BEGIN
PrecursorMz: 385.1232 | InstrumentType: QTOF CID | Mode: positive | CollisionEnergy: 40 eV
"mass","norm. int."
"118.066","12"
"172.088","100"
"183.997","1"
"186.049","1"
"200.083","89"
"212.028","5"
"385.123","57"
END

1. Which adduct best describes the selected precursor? [M+H]+
2. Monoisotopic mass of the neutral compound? 384.1153
3. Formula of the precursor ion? C20H19ClFN4O+
4. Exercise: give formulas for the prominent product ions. 212.028 C10H8ClFNO+; 200.083 C11H10N3O+
5. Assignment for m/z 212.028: C10H8ClFNO+
6. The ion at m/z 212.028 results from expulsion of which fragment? C10H11N3
7. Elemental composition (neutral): C20H18ClFN4O
8. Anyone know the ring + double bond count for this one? 13
9. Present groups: amide, benzene ring, aryl fluoride, aryl chloride
10. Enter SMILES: Cn1c(CC(=O)N2CCCc3c(Cl)ccc(F)c32)nnc1-c1ccccc1
11. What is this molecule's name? 1-(5-chloro-8-fluoro-1,2,3,4-tetrahydroquinolin-1-yl)-2-(4-methyl-5-phenyl-4H-1,2,4-triazol-3-yl)ethan-1-one
